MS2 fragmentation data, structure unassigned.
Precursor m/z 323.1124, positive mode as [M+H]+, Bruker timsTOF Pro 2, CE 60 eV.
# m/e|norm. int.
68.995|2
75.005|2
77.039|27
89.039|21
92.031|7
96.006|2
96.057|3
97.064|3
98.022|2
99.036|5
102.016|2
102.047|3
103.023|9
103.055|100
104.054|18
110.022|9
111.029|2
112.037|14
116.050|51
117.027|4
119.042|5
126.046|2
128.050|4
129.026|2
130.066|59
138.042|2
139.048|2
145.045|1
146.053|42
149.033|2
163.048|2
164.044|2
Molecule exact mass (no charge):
322.1041
Which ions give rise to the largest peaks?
130.066 C9H8N+; 116.050 C8H6N+; 103.055 C8H7+
m/z 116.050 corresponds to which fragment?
C8H6N+
Assigned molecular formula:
C15H13F3N4O
What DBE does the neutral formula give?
10
Any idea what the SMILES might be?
Cn1ncc(NC(=O)CCc2ccc(C#N)cc2)c1C(F)(F)F
